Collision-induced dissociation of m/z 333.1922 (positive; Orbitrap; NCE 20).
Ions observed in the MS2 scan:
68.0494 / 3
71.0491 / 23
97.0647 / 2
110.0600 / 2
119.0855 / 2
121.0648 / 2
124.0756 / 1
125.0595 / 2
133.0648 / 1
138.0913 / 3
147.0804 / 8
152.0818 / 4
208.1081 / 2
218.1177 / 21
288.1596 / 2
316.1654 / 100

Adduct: [M+H]+
Formula: C17H24N4O3
Smiles: Cc1ccccc1OCC(O)Cn1cc(C(N)C2CCCO2)nn1
